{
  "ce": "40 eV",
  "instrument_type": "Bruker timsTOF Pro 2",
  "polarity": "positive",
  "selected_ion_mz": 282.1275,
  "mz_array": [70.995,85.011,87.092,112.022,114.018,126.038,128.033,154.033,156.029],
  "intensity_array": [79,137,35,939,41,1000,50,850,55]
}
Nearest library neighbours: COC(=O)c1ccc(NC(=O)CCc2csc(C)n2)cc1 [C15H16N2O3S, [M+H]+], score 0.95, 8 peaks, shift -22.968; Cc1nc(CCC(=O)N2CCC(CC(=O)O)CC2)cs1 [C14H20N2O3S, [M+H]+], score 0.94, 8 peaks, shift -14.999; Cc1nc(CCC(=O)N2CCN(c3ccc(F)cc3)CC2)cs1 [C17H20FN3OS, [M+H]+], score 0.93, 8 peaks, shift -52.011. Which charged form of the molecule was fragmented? [M+H]+. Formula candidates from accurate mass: C13H16F5N (-0.2 ppm), C13H19N3O2S (+1.5 ppm), C10H17F2N3O4 (+5.4 ppm), C9H19N3O7 (-7.4 ppm); 20 CHNOPSFCl formulas within 10 ppm. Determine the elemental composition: C13H19N3O2S. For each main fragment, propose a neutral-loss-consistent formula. 154.033 C7H8NOS+, 126.038 C6H8NS+, 112.022 C5H6NS+, 87.092 C4H11N2+. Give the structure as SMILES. CC(=O)N1CCN(C(=O)CCc2csc(C)n2)CC1.
